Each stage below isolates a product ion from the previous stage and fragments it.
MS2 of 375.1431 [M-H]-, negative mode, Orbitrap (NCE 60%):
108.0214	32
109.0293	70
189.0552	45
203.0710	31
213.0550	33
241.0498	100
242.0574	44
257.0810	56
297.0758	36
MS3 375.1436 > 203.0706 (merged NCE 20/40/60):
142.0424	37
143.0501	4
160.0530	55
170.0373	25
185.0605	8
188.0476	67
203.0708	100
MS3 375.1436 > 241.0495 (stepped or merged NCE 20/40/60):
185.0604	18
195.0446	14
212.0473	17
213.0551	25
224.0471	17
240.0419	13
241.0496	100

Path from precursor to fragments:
C20H23O7- -(C8H12O4)-> C12H11O3-
C20H23O7- -(C6H14O3)-> C14H9O4-
1. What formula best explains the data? C20H24O7
2. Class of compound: Lignans, neolignans and related compounds > Aryltetralin lignans > 9,9p-dihydroxyaryltetralin lignans
3. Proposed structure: COc1cc(C2c3cc(O)c(OC)cc3CC(O)(CO)C2CO)ccc1O
4. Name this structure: Cycloolivil
